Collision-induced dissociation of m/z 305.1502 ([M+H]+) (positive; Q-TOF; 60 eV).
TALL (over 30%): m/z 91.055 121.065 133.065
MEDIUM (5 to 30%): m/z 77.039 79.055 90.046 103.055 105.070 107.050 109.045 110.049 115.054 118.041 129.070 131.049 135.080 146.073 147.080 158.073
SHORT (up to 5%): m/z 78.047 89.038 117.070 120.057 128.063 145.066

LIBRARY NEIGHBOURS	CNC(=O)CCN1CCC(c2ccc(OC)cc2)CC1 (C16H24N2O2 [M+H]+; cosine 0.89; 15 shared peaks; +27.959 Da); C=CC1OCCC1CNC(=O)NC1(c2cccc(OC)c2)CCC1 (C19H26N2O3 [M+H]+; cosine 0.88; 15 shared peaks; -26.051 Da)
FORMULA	C16H20N2O4
FRAGMENTS	133.065 C9H9O+, 121.065 C8H9O+, 118.041 C8H6O+, 103.055 C8H7+, 91.055 C7H7+
GROUPS	methoxy, benzene ring
SMILES	COCc1noc(C2(c3ccc(OC)cc3)CCOCC2)n1
NAME	3-(methoxymethyl)-5-[4-(4-methoxyphenyl)oxan-4-yl]-1,2,4-oxadiazole
